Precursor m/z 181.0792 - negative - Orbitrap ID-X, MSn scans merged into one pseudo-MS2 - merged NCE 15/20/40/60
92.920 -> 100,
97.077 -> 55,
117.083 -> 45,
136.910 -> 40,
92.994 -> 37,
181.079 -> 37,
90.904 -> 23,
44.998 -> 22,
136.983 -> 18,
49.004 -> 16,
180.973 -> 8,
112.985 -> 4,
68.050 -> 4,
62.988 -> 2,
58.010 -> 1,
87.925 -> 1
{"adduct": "[M-H]-", "formula": "C6H12F2N2O2", "fragments": "117.083 C5H10FN2-; 97.077 C5H9N2-; 68.050 C4H6N-; 44.998 CHO2-", "class": "Amino acids, peptides, and analogues", "smiles": "NCCCC(N)(C(=O)O)C(F)F", "name": "Eflornithine"}
